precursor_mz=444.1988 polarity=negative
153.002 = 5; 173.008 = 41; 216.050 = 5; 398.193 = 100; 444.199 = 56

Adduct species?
[M+HCOO]-
Assigned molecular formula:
C19H30FN3O3S
Detected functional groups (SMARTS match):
sulfone, tertiary amine, urea, benzene ring, piperidine, aryl fluoride
Tentative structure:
CC(NC(=O)NC1CCN(C(C)(C)C)CC1)c1ccc(S(C)(=O)=O)c(F)c1
Which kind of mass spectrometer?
Bruker timsTOF Pro 2
Collision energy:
stepped 20/40/60 eV
Collision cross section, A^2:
212.1
